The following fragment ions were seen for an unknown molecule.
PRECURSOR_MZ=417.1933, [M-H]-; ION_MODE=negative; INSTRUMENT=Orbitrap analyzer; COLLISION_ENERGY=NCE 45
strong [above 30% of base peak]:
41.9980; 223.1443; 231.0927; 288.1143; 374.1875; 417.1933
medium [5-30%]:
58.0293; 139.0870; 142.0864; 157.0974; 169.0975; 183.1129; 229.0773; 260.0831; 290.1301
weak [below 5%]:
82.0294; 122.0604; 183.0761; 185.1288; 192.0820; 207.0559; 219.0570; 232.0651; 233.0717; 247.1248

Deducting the [M-H]- adduct from the precursor gives 417.1933 + 1.0073 = 418.2006 Da.
Of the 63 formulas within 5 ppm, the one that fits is C21H27FN4O4 (-2.5 ppm, RDBE 10).
Sub-formulas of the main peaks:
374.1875 C20H25FN3O3-, loss of isocyanic acid (CHNO)
223.1443 C12H19N2O2-, loss of C9H7FN2O2
157.0974 C7H13N2O2-, loss of C14H13FN2O2
142.0864 C7H12NO2-, loss of C14H14FN3O2
139.0870 C7H11N2O-, loss of C14H15FN2O3
58.0293 C2H4NO-, loss of C19H22FN3O3
41.9980 CNO-, loss of C20H26FN3O3; cyanate
Substructure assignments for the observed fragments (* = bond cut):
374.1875 *N(Cc1ccc(F)cc1)C(=O)C1(*)CCN(CC(=O)NCC2CCCO2)CC1
223.1443 *C1(*)CCN(CC(=O)NCC2CCCO2)CC1
157.0974 *N(*)CC(=O)NCC1CCCO1
142.0864 *CC(=O)NCC1CCCO1
Spectrum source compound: O=C(CN1CCC2(CC1)NC(=O)N(Cc1ccc(F)cc1)C2=O)NCC1CCCO1, C21H27FN4O4.
